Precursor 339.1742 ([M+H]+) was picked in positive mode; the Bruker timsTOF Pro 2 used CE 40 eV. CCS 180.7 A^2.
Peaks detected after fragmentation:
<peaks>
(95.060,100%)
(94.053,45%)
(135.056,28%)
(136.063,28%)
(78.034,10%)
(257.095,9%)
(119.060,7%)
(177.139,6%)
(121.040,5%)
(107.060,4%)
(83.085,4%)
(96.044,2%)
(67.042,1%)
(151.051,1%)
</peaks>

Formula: C17H26N2O3S
Groups: pyridine
Smiles: CC(C)CS(=O)(=O)CC(=O)n1ccccc1=NC1CCCCC1
Name: 1-[2-(cyclohexylimino)-1,2-dihydropyridin-1-yl]-2-(2-methylpropanesulfonyl)ethan-1-one
